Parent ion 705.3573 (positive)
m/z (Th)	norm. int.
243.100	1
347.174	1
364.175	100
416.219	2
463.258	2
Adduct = [2M+Na]+
Formula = C18H23N5O2
Instrument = Bruker timsTOF Pro 2
Collision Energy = stepped 20/40/60 eV
Ccs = 261.5
